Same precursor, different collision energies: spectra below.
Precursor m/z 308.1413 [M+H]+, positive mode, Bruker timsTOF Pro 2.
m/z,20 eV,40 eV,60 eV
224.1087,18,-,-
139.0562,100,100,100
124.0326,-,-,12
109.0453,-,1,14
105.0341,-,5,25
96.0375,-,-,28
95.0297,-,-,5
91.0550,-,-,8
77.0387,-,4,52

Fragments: 224.1087 C12H15FNO2+; 139.0562 C8H8FO+; 109.0453 C7H6F+; 96.0375 C6H5F+; 77.0387 C6H5+
Formula: C15H18FN3O3
Name: (3S,5R)-1-[(3-fluoro-4-methoxyphenyl)methyl]-5-(3-methyl-1,2,4-oxadiazol-5-yl)pyrrolidin-3-ol
Smiles: COc1ccc(CN2CC(O)CC2c2nc(C)no2)cc1F
